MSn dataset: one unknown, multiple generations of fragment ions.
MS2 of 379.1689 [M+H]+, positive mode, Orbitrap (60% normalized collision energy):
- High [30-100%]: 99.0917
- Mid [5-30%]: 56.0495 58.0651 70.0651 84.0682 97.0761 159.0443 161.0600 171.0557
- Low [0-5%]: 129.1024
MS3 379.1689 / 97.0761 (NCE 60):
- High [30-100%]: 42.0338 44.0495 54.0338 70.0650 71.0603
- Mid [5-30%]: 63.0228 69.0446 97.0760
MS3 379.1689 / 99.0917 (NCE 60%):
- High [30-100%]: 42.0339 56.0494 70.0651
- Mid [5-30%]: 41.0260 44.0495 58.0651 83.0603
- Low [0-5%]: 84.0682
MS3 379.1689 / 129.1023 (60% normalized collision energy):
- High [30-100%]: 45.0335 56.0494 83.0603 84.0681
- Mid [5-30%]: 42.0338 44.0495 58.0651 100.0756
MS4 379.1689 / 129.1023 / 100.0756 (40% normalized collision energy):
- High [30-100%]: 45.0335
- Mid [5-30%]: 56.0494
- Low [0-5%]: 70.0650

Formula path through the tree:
C19H27N2O4S+, minus C14H18O4S gives C5H9N2+
C19H27N2O4S+, minus C14H16O4S gives C5H11N2+
C19H27N2O4S+, minus C13H14O3S gives C6H13N2O+, minus CH3N gives C5H10NO+
Deduce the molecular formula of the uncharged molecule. C19H26N2O4S. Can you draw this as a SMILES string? c1cc(S(=O)(=O)N2CCN(CCO)CC2)cc2ccc(OCCC)cc12.
